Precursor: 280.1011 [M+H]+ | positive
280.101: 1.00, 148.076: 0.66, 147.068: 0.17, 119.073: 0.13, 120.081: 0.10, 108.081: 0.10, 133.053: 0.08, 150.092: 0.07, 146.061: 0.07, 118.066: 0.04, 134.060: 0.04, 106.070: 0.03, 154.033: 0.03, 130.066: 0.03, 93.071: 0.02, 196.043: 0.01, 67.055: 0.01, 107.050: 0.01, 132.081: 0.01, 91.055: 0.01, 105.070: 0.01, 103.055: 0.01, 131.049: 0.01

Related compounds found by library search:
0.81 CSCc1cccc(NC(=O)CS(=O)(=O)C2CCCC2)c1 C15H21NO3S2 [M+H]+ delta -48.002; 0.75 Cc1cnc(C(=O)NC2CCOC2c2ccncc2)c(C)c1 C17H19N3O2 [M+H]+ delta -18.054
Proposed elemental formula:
C14H17NO3S
Identify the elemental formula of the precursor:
C14H18NO3S+
Resolved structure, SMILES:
CN(Cc1csc2ccccc12)CC(C)(O)C(=O)O
Common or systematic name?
3-{[(1-benzothiophen-3-yl)methyl](methyl)amino}-2-hydroxy-2-methylpropanoic acid
Instrument:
Bruker timsTOF Pro 2
Which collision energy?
20 eV
Collision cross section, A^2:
167.0
